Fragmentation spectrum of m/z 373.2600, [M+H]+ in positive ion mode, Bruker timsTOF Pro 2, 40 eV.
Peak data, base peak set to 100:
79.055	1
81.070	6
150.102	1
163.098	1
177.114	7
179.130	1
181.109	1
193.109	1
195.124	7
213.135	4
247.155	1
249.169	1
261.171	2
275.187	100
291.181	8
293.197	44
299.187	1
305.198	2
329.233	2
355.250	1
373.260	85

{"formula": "C21H32N4O2", "groups": "aniline nitrogen; morpholine; pyrimidine", "smiles": "Cc1c(N2CCOC3(CCCC3)C2)ncnc1N1CCOC2(CCCC2)C1", "name": "9-(5-methyl-6-{6-oxa-9-azaspiro[4.5]decan-9-yl}pyrimidin-4-yl)-6-oxa-9-azaspiro[4.5]decane"}
